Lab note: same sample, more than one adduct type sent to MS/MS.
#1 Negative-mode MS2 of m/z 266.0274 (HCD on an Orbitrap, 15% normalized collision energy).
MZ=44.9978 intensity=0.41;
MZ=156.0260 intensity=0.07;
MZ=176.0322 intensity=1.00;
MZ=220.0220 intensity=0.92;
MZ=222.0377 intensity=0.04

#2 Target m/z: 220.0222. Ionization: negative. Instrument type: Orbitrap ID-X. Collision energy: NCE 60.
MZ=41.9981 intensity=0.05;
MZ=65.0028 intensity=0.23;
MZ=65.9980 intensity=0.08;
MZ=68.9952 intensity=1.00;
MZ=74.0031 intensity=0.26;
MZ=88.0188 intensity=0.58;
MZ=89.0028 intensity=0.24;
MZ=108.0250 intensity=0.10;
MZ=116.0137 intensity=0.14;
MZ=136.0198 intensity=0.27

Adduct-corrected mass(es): 221.0292 from 266.0274 as [M+HCOO]-; 221.0295 from 220.0222 as [M-H]-.
{"formula": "C8H6F3NO3", "fragments": "from the [M+HCOO]- precursor, 222.0377 C8H7F3NO3-, 220.0220 C8H5F3NO3-, 176.0322 C7H5F3NO-, 156.0260 C7H4F2NO-, 44.9978 CHO2-", "smiles": "OC(=O)c1cccn(CC(F)(F)F)c1=O"}
